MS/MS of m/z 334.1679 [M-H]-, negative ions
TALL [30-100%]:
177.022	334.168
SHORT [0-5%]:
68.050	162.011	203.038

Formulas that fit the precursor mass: C11H22F5N5O (+2.2 ppm), C8H24ClF2N9O (-2.6 ppm), C18H26ClN3O (-3.8 ppm); 14 CHNOPSFCl formulas within 5 ppm
Best-fit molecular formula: C18H26ClN3O
Any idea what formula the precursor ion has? C18H25ClN3O-
What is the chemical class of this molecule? Quinolines and derivatives / Aminoquinolines and derivatives
Can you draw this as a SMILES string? CCN(CCO)CCCC(C)Nc1ccnc2cc(Cl)ccc12
What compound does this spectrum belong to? Hydroxychloroquine
MS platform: Orbitrap ID-X
Collision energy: NCE 20/45/60 merged
